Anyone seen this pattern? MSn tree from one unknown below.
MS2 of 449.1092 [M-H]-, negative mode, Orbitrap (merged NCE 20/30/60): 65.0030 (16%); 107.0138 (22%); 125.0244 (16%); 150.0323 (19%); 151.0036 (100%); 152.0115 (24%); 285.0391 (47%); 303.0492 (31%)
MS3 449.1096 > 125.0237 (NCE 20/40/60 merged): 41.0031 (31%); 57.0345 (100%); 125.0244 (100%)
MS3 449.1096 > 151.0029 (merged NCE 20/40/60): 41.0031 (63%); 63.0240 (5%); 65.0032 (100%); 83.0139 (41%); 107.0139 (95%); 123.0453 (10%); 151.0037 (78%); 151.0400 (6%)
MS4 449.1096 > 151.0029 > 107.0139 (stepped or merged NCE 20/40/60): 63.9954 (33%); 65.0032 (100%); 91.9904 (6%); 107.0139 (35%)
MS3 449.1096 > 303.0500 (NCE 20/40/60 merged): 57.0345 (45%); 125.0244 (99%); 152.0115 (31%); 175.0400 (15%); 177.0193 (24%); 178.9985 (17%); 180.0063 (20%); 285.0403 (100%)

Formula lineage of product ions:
C21H21O11- -(C15H16O8)-> C6H5O3-
C21H21O11- -(C14H18O7)-> C7H3O4- -(CO2)-> C6H3O2-
C21H21O11- -(C6H10O4)-> C15H11O7-
- Molecular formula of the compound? C21H22O11
- Compound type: Flavonoid glycosides
- Connectivity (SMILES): OC1C(O)C(C)OC(OC2C(=O)c3c(O)cc(O)cc3OC2c2ccc(O)c(O)c2)C1O
- What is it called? Astilbin
